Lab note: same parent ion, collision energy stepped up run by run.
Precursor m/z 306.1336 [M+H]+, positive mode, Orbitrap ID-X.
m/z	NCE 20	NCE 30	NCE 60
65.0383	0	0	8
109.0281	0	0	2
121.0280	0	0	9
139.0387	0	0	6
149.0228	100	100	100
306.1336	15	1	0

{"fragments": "149.0228 C8H5O3+", "formula": "C16H19NO5", "smiles": "CCOC(=O)C1CCN(C(=O)c2ccc3c(c2)OCO3)CC1"}
